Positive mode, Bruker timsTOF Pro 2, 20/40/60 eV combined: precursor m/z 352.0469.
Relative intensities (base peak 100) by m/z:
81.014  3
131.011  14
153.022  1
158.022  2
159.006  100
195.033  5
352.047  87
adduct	[M+H]+
formula	C16H9ClF3N3O
smiles	O=C(Nc1ccnn1-c1ccc(Cl)cc1)c1c(F)cc(F)cc1F
